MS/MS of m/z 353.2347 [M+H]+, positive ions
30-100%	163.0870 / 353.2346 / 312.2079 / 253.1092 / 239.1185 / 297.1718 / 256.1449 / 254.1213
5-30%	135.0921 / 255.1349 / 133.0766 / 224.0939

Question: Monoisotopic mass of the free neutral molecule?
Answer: 352.2263
Question: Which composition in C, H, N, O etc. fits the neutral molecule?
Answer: C21H28N4O
Question: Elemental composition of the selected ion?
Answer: C21H29N4O+
Question: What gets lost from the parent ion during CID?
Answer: C4H8 (butene) to 297.1718
Question: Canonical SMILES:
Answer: c12ccccc1N(C(=O)c1cnc(C)nc1C(C)C)CCN2C(C)(C)C
Question: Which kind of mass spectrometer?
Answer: Bruker timsTOF Pro 2
Question: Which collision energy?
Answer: stepped 20/40/60 eV
Question: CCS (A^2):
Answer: 187.7
